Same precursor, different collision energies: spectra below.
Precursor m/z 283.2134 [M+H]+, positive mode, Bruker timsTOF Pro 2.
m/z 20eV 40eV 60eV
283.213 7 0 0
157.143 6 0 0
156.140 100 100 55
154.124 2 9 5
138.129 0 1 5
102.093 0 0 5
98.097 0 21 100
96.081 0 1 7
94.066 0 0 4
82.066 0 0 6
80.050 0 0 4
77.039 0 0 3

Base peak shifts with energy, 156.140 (C9H18NO+) first, then 98.097 (C6H12N+) at the top of the ramp.
fragments: 156.140 C9H18NO+, 98.097 C6H12N+
formula: C14H26N4O2
smiles: Cc1nc(CN(C)CC2CCN(CC(C)O)CC2)no1
